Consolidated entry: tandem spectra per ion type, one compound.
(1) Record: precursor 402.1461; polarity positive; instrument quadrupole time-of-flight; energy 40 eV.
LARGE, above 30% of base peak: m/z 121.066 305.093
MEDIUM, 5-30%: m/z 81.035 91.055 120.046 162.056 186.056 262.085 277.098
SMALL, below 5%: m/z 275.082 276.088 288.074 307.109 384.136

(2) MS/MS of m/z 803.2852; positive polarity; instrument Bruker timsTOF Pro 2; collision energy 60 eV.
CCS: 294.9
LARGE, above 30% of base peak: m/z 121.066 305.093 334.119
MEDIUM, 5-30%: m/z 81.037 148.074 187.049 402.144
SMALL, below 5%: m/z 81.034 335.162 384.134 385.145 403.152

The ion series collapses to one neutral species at 401.1388 from 402.1461 as [M+H]+, 401.1390 from 803.2852 as [2M+H]+.
1. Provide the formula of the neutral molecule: C23H19N3O4
2. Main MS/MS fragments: from the [M+H]+ precursor, 305.093 C18H13N2O3+; 262.085 C17H12NO2+; 162.056 C9H8NO2+; 121.066 C8H9O+; 81.035 C5H5O+
3. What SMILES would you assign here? COc1cccc(C2c3c(-c4ccccc4O)n[nH]c3C(=O)N2Cc2ccco2)c1
4. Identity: 5-[(furan-2-yl)methyl]-3-(2-hydroxyphenyl)-4-(3-methoxyphenyl)-1H,4H,5H,6H-pyrrolo[3,4-c]pyrazol-6-one
